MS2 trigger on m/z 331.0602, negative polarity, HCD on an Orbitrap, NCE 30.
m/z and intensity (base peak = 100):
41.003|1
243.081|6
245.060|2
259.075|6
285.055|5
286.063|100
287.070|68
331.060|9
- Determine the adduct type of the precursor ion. [M-H]-
- Formula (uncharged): C20H12O5
- Elemental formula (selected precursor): C20H11O5-
- Note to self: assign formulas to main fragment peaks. 287.070 C19H11O3-, 286.063 C19H10O3-, 259.075 C18H11O2-
- Compute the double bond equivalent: 15
- Can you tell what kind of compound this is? 1-benzopyrans
- Assigned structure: O=C1OC2(c3ccc(O)cc3Oc3cc(O)ccc32)c2ccccc21
- What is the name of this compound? fluorescein
